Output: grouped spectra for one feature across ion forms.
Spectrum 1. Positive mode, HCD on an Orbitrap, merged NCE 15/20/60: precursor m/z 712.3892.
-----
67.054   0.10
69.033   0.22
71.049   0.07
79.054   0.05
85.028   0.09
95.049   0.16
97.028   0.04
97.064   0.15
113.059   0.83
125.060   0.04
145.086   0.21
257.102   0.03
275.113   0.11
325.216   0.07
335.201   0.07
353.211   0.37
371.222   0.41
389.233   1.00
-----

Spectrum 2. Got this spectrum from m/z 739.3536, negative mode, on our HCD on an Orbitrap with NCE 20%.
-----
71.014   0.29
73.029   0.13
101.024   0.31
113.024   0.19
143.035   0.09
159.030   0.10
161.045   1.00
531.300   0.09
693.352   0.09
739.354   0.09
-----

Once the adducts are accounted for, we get 694.3554 from 712.3892 as [M+NH4]+, 694.3554 from 739.3536 as [M+HCOO]-.
Formula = C36H54O13
Fragments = from the [M+HCOO]- precursor, 161.045 C6H9O5-, 113.024 C5H5O3-, 101.024 C4H5O3-, 73.029 C3H5O2-, 71.014 C3H3O2-
Smiles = COC1CC(OC2CCC3(C=O)C(CCC4C3CCC3(C)C(C5=CC(=O)OC5)CCC43O)C2)OC(C)C1OC1OC(CO)C(O)C(O)C1O
Name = Boivinide c
